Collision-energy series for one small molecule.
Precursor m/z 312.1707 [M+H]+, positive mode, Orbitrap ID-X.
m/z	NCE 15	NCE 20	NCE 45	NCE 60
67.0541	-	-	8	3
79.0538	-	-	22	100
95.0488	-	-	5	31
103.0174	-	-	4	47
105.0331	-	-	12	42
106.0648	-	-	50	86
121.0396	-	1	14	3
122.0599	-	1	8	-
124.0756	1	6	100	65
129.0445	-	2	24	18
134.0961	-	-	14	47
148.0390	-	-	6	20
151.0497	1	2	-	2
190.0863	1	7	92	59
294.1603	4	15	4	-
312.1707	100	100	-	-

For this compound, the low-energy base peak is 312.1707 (C18H22N3O2+) and the high-energy base peak is 79.0538 (C6H7+).
1. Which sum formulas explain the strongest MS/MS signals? 294.1603 C18H20N3O+; 190.0863 C11H12NO2+; 148.0390 C8H6NO2+; 134.0961 C9H12N+; 129.0445 C8H5N2+; 106.0648 C7H8N+; 105.0331 C7H5O+; 103.0174 C7H3O+
2. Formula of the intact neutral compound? C18H21N3O2
3. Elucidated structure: Cc1cc(C)nc(NC(=O)c2ccc(C(=O)NC(C)C)cc2)c1
